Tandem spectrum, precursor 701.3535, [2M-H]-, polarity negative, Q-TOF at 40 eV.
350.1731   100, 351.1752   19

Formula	C18H21N7O
Fragments	350.1731 C18H20N7O-
